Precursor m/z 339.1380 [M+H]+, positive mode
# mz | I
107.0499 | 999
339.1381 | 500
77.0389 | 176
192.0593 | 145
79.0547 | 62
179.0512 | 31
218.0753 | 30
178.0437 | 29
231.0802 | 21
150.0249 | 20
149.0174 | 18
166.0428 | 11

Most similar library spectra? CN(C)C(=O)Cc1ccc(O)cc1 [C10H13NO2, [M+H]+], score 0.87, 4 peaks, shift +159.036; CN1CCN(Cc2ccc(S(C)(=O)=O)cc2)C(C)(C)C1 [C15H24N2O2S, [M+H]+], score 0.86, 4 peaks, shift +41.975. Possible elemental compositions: C16H22N2O4S (+2.1 ppm), C14H24F2N2OS2 (+2.7 ppm), C14H21F3N2O2S (+9.3 ppm); 67 CHNOPSFCl formulas within 10 ppm. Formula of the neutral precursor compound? C16H22N2O4S. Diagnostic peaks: 77.0389 = phenyl. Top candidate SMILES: O=C(C1CCS(=O)(=O)C1)N1CCN(Cc2cccc(O)c2)CC1. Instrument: Bruker timsTOF Pro 2. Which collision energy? stepped 20/40/60 eV. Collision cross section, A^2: 170.0.
